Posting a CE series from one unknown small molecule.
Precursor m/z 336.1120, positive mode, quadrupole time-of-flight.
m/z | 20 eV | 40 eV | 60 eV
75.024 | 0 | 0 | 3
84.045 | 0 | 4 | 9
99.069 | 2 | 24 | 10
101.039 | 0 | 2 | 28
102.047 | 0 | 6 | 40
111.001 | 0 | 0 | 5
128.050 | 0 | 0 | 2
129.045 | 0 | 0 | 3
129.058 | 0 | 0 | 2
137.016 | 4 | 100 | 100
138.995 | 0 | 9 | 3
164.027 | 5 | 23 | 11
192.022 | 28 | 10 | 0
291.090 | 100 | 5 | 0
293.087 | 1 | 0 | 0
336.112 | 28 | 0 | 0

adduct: [M+H]+
formula: C16H18ClN3O3
smiles: C1(C(N)=O)C(C)OCCN1Cc1coc(-c2cccc(Cl)c2)n1
